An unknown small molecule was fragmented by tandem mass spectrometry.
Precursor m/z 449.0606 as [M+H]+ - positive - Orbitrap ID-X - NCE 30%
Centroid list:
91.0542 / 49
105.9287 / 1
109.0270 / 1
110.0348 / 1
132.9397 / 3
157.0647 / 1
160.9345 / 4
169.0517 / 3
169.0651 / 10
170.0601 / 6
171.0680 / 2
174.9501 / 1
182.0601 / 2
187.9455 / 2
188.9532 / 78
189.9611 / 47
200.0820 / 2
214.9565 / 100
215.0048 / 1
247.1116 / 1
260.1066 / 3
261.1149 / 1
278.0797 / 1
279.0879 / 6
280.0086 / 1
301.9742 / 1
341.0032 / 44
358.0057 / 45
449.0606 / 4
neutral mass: 448.0535
precursor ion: C22H18BrN4O2+
fragments: 358.0057 C15H11BrN4O2+, 341.0032 C15H10BrN4O+, 214.9565 C5H4BrN4O+, 189.9611 C4H5BrN3O+, 188.9532 C4H4BrN3O+, 170.0601 C11H8NO+, 169.0651 C12H9O+, 91.0542 C7H7+
diagnostic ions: 91.0542 = benzyl/tropylium
formula: C22H17BrN4O2
rdbe: 16
groups: aniline nitrogen; benzene ring; aryl bromide
smiles: O=c1[nH]ncc(NN=Cc2c(OCc3ccccc3)ccc3ccccc23)c1Br
